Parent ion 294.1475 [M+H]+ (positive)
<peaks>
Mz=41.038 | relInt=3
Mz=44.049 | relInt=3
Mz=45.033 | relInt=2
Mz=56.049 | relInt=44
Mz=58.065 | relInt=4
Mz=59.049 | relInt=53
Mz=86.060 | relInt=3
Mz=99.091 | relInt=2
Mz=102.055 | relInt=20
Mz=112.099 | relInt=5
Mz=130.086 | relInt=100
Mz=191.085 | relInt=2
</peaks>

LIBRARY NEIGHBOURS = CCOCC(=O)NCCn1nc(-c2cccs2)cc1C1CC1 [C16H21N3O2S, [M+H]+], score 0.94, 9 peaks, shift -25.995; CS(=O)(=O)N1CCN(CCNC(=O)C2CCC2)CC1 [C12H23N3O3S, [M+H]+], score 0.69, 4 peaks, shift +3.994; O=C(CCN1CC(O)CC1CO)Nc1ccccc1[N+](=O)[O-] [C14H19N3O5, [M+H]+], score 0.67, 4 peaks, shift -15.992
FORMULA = C11H23N3O4S
FRAGMENTS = 130.086 C6H12NO2+; 59.049 C3H7O+; 56.049 C3H6N+
SMILES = CS(=O)(=O)N1CCN(CCNC(=O)COCC)CC1
INSTRUMENT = Orbitrap ID-X
COLLISION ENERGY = NCE 60
